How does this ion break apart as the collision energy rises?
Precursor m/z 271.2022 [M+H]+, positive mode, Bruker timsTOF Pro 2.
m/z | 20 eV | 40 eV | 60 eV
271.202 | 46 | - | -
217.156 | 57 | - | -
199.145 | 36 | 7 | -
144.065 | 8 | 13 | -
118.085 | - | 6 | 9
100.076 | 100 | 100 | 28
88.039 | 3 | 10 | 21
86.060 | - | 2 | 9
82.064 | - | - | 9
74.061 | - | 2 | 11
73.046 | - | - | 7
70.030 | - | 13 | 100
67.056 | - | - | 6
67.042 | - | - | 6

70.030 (C3H4NO+) becomes the base peak at high energy, while 100.076 (C5H10NO+) holds that role at low energy.
Fragments: 217.156 C10H21N2O3+; 199.145 C10H19N2O2+; 144.065 C6H10NO3+; 100.076 C5H10NO+; 88.039 C3H6NO2+; 74.061 C3H8NO+; 70.030 C3H4NO+
Formula: C14H26N2O3
Smiles: CC(C)N(C)C(=O)N1CCOC(COCC2CC2)C1
